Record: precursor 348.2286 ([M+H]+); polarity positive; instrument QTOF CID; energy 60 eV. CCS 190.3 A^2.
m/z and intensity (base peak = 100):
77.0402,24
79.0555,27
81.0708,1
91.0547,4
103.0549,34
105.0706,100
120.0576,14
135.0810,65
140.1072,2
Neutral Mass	347.2209
Precursor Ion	C19H30N3O3+
Diagnostic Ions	91.0547 = benzyl/tropylium, 77.0402 = phenyl
Formula	C19H29N3O3
Smiles	O=C(NC)C1CCC(NC(=O)N(C)CCc2ccccc2OC)CC1
